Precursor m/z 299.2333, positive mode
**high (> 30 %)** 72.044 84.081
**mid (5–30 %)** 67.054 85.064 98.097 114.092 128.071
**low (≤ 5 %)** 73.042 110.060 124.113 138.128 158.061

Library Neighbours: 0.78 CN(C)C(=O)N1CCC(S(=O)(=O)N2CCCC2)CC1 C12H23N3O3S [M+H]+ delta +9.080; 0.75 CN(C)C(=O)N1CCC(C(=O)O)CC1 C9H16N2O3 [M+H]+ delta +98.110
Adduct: [M+H]+
Formula: C16H30N2O3
Diagnostic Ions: 84.081 = tetrahydropyridinium (piperidine type)
Rdbe: 3
Smiles: CCN(C(=O)N1CCC(OC2CCOCC2)CC1)C(C)C
Name: N-ethyl-4-(oxan-4-yloxy)-N-(propan-2-yl)piperidine-1-carboxamide
Instrument: Bruker timsTOF Pro 2
Collision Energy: 40 eV
Ccs: 170.6
